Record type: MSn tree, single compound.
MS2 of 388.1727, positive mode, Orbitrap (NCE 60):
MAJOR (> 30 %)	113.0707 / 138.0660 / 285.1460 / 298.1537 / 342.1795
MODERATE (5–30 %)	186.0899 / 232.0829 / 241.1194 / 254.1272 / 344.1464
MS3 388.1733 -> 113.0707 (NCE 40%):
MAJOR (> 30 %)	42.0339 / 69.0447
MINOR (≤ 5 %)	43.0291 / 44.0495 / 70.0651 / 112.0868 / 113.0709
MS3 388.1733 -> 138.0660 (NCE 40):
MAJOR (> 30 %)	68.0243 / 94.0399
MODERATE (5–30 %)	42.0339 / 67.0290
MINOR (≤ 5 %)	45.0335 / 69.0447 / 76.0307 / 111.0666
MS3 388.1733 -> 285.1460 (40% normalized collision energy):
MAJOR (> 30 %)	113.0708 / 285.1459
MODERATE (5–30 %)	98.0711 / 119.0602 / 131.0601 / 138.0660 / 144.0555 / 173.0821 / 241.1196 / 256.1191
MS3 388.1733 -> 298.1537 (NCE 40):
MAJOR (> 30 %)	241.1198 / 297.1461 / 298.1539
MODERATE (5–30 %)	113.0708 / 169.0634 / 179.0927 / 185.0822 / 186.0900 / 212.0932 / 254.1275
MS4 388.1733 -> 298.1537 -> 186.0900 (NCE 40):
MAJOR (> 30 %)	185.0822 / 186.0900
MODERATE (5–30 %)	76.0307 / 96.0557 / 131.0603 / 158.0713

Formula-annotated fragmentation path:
C17H22N7O4+ -(C3H5NO3)-> C14H17N6O+
Adduct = [M+H]+
Formula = C17H21N7O4
Smiles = O=[N+]([O-])c1ccc(Nc2nc(N3CCOCC3)nc(N3CCOCC3)n2)cc1
